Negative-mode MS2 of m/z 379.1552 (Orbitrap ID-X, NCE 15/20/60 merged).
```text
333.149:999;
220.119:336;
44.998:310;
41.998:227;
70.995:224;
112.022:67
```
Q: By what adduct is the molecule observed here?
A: [M+HCOO]-
Q: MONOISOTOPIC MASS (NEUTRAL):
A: 334.1576
Q: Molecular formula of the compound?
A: C15H22N6OS
Q: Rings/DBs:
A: 8
Q: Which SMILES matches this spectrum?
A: CCNc1cc(NCCNC(=O)c2sc(C)nc2C)nc(C)n1
